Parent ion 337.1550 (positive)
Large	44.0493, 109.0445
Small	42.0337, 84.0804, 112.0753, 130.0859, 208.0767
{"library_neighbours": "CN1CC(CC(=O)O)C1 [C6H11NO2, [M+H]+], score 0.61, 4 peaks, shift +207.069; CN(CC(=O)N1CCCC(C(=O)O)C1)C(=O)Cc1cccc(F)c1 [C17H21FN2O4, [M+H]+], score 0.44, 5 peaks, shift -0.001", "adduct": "[M+H]+", "formula": "C17H21FN2O4", "rdbe": "8", "smiles": "CN(CC(=O)N1CCCC(C(=O)O)C1)C(=O)Cc1ccccc1F", "name": "1-{2-[2-(2-fluorophenyl)-N-methylacetamido]acetyl}piperidine-3-carboxylic acid", "instrument": "Orbitrap ID-X", "collision_energy": "NCE 60"}
